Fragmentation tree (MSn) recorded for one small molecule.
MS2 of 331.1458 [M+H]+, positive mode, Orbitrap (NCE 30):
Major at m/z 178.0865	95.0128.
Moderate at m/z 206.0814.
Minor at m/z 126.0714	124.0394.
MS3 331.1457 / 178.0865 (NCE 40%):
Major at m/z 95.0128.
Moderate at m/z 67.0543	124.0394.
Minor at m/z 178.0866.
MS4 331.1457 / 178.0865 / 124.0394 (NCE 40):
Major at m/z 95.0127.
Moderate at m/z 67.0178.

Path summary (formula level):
C18H20FN2O3+, minus C8H8FNO gives C10H12NO2+, minus C4H6 gives C6H6NO2+
1. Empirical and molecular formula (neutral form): C18H19FN2O3
2. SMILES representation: CN(C(=O)C1CCN(C(=O)c2ccoc2)CC1)c1ccccc1F
